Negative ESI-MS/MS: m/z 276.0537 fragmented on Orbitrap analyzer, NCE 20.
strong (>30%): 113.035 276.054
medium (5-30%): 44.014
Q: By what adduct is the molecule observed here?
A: [M-H]-
Q: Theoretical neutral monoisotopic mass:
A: 277.0618
Q: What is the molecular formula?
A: C13H12ClN3O2
Q: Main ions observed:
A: 113.035 C4H5N2O2-, 44.014 CH2NO-
Q: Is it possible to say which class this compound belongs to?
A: Organoheterocyclic compounds > Azolidines > Imidazolidines
Q: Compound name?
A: Necrostatin 2
Q: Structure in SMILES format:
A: c12[nH]cc(CC3NC(=O)N(C)C3=O)c1cccc2Cl
